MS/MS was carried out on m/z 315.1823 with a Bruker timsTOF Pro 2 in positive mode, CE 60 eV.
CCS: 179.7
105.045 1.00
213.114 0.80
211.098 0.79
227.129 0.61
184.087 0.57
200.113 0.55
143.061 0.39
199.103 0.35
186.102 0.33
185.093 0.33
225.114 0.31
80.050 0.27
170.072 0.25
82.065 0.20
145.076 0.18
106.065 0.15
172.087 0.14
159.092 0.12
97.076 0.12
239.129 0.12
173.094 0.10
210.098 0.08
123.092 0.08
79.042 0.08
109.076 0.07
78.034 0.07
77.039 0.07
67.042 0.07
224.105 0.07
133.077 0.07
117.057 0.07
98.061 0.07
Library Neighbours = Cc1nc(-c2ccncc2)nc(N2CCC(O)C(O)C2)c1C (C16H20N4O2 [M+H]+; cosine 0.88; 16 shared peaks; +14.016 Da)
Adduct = [M+H]+
Formula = C17H22N4O2
Precursor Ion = C17H23N4O2+
Rdbe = 9
Name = {4-[5,6-dimethyl-2-(pyridin-4-yl)pyrimidin-4-yl]-1,4-oxazepan-7-yl}methanol
Smiles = O1CCN(c2nc(-c3ccncc3)nc(C)c2C)CCC1CO
